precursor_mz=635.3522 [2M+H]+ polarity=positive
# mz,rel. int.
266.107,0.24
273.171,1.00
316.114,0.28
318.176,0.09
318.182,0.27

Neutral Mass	317.1739
Formula	C17H23N3O3
Rdbe	8
Instrument	Bruker timsTOF Pro 2
Collision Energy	stepped 20/40/60 eV
Ccs	238.1
